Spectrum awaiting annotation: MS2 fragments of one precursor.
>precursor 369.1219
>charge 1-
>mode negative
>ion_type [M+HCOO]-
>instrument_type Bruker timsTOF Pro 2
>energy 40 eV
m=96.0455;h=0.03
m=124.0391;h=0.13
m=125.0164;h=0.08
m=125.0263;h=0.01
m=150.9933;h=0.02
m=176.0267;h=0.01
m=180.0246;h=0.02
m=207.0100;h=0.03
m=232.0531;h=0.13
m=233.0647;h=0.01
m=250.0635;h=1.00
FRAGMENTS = 250.0635 C13H13ClNO2-, 232.0531 C13H11ClNO-, 124.0391 C6H6NO2-
FORMULA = C16H21ClN2O3
SMILES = c1(Cl)ccc(C(=O)N2CCCC(O)(CC(=O)NC)C2)c(C)c1
